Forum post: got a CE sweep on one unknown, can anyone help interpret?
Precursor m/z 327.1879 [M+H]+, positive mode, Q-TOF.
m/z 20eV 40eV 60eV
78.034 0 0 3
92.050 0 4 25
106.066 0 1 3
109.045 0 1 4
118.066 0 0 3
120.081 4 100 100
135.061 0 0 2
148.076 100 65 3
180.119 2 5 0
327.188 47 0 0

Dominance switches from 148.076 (C9H10NO+) to 120.081 (C8H10N+) across the collision energy range.
Q: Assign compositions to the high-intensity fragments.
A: 148.076 C9H10NO+, 120.081 C8H10N+
Q: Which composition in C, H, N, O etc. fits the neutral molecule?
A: C20H23FN2O
Q: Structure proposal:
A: O=C(CCCc1ccccn1)N1CCCC1Cc1cccc(F)c1
Q: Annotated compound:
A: 1-{2-[(3-fluorophenyl)methyl]pyrrolidin-1-yl}-4-(pyridin-2-yl)butan-1-one
